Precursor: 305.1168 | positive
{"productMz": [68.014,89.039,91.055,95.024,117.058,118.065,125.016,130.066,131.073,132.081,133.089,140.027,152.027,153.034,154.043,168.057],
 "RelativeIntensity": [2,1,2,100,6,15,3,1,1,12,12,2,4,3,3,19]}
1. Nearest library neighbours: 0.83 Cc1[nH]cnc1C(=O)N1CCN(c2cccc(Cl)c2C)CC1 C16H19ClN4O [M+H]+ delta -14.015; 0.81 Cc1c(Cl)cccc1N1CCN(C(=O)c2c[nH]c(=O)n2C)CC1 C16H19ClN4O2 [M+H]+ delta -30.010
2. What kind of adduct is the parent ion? [M+H]+
3. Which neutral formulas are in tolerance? C12H20N2O5S (+0.8 ppm), C15H17ClN4O (+1.4 ppm), C8H13F5N6O (+8.0 ppm); 53 CHNOPSFCl formulas within 10 ppm
4. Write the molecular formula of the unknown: C15H17ClN4O
5. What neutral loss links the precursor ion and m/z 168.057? C6H7N3O
6. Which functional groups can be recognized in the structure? amide; aniline nitrogen; benzene ring; piperazine; pyrazole; aryl chloride
7. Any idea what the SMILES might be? Cc1ccc(Cl)cc1N1CCN(C(=O)c2cn[nH]c2)CC1
8. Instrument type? Bruker timsTOF Pro 2
9. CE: 60 eV
10. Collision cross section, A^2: 174.8
